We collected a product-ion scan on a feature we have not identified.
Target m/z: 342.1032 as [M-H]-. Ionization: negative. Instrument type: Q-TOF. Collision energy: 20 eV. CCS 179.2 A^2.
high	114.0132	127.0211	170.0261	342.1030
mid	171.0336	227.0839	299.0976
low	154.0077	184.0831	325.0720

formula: C16H17N5O2S
smiles: Cc1nnc(SC(C)c2ncc(-c3ccccc3)o2)n1CC(N)=O
name: 2-(3-methyl-5-{[1-(5-phenyl-1,3-oxazol-2-yl)ethyl]sulfanyl}-4H-1,2,4-triazol-4-yl)acetamide
